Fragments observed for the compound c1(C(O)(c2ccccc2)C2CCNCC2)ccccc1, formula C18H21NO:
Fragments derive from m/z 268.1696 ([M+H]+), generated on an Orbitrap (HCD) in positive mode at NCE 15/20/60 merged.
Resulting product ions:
mass|Relative intensity
44.049|43
56.049|63
82.065|68
91.054|519
105.070|94
115.054|38
128.062|167
132.081|131
143.086|128
167.086|38
250.159|1000
268.170|113
